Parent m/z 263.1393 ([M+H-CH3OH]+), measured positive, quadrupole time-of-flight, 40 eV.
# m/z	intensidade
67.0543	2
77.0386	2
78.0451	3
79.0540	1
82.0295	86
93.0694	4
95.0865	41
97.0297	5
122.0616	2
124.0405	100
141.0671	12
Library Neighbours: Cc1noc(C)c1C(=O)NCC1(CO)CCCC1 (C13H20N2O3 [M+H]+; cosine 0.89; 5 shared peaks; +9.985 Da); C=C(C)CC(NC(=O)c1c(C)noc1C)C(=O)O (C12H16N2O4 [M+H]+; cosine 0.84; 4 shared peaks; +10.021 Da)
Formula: C15H22N2O4
Smiles: COC(=O)C1(CNC(=O)c2c(C)noc2C)CCCCC1
